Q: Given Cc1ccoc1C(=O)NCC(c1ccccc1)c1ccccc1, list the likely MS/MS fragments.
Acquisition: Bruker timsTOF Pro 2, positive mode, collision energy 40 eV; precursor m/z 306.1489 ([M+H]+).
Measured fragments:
77.0387: 6, 103.0547: 58, 109.0289: 100, 126.0551: 3, 141.0700: 4, 153.0703: 9, 165.0707: 38, 166.0780: 67, 178.0784: 4, 179.0862: 15, 181.1020: 28
